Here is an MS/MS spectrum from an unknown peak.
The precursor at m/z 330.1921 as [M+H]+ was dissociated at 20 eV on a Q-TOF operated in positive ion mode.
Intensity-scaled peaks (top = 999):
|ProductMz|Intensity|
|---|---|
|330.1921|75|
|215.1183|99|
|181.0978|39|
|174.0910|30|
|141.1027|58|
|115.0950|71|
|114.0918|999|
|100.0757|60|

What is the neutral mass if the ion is [M+H]+? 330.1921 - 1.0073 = 329.1848 Da.
With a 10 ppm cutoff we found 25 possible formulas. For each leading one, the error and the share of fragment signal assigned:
C17H23N5O2 -1.1 ppm, 95%
C12H24ClN9 +1.5 ppm, 95%
C9H25ClFN9O -1.9 ppm, 88%
C12H23F4N5O +2.9 ppm, 90%
C12H26F3N5S -3.9 ppm, 90%
Equal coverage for C17H23N5O2 and C12H24ClN9 in the MS/MS; the formula we report is C17H23N5O2 (-1.1 ppm, RDBE 9).
What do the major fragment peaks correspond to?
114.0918 C6H12NO+, loss of C11H12N4O
100.0757 C5H10NO+, loss of C12H14N4O; methylene-morpholinium
Proposed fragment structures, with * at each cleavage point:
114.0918 *CCN1CCOCC1
100.0757 *CN1CCOCC1
Formula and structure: C17H23N5O2; Cc1cccc(C)c1NC(=O)c1cn(CCN2CCOCC2)nn1
